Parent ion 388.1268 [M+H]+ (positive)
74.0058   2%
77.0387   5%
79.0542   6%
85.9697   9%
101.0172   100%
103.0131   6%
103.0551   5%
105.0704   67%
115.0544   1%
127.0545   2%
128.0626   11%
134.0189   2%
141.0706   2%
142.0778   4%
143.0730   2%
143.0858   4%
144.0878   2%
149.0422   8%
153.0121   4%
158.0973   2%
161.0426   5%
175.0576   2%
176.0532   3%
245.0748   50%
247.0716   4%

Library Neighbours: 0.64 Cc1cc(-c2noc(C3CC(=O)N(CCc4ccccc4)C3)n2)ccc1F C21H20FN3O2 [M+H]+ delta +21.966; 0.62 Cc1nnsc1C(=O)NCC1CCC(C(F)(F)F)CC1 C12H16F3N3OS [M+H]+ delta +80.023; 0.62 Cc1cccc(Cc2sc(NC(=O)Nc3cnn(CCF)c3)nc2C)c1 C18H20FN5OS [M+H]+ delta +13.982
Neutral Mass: 387.1188
Candidate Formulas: C18H21N5OS2 (+2.0 ppm), C14H19ClFN7O3 (-6.9 ppm), C22H23Cl2NO (+10.0 ppm); 129 CHNOPSFCl formulas within 10 ppm
Formula: C18H21N5OS2
Diagnostic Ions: 77.0387 = phenyl
Smiles: Cc1cccc(Cc2sc(NC(=O)N(C)Cc3nnc(C)s3)nc2C)c1
Instrument: Bruker timsTOF Pro 2
Collision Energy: 60 eV
Ccs: 196.7
